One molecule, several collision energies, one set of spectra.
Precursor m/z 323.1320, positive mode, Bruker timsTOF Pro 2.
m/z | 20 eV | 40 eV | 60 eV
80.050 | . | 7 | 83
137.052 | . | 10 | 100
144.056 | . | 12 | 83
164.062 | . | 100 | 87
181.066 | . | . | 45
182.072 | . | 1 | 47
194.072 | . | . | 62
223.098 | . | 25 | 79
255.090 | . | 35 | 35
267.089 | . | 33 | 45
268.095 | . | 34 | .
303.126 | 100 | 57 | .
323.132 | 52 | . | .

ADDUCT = [M+H]+
FRAGMENTS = 303.126 C15H16FN4O2+, 268.095 C14H12N4O2+, 267.089 C14H11N4O2+, 255.090 C13H11N4O2+, 223.098 C13H11N4+
FORMULA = C15H16F2N4O2
SMILES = CC(C)c1nc(C=Cc2cn(C)nc2C(F)F)ncc1C(=O)O
NAME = 2-{2-[3-(difluoromethyl)-1-methyl-1H-pyrazol-4-yl]ethenyl}-4-(propan-2-yl)pyrimidine-5-carboxylic acid
